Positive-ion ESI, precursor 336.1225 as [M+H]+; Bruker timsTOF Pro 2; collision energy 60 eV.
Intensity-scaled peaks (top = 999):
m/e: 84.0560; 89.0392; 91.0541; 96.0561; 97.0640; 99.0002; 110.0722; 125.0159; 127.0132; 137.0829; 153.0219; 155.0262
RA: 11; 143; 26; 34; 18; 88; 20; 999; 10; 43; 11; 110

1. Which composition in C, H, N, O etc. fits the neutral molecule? C15H18ClN5O2
2. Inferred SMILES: COc1cc(Cl)ccc1CNC(=O)C1Cn2c(C)nnc2CN1
